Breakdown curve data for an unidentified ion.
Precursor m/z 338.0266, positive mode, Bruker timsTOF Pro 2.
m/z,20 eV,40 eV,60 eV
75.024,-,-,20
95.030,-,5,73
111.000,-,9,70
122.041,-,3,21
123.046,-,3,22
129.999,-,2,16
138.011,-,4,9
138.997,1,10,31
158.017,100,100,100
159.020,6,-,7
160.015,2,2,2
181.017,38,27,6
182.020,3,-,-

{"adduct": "[M+H]+", "formula": "C15H10Cl2FN3O", "smiles": "c1(-c2nnc(CNc3ccc(F)cc3Cl)o2)cccc(Cl)c1"}
